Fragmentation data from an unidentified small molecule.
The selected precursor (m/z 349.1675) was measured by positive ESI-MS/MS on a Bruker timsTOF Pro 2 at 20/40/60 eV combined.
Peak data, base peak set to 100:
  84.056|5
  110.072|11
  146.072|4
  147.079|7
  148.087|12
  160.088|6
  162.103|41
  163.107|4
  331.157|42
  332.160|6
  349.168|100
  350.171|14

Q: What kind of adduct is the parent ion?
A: [M+H]+
Q: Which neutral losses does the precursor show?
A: H2O (water) to 331.157
Q: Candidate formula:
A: C17H21FN4O3
Q: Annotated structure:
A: Cn1cnnc1C1CC(O)C(CNC(=O)COc2ccc(F)cc2)C1
